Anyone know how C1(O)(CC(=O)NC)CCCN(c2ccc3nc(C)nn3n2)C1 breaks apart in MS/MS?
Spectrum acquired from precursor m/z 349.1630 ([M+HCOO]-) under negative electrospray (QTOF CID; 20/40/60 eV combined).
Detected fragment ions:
BEGIN PEAKS
	mz 133.051 intensity 179 <C6H5N4->
	mz 187.050 intensity 106
	mz 230.105 intensity 999 <C11H12N5O->
	mz 303.157 intensity 242 <C14H19N6O2->
END PEAKS
CCS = 183.3
